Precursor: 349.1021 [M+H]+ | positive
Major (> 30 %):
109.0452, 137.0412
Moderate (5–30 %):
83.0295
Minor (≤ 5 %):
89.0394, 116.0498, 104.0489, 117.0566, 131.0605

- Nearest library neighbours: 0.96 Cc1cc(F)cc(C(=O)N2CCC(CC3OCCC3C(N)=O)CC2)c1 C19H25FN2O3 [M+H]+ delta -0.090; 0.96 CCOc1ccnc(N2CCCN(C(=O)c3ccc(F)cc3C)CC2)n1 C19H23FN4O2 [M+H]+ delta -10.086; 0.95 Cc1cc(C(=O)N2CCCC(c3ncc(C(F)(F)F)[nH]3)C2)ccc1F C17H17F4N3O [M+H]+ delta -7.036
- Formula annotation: C17H17FN2O3S
- Which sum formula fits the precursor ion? C17H18FN2O3S+
- Do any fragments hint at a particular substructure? 109.0452 = fluorobenzyl
- Output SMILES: Cc1cc(C(=O)Nc2cccc3c2CCN3S(C)(=O)=O)ccc1F
- MS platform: Bruker timsTOF Pro 2
- Which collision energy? 60 eV
- CCS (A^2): 185.4
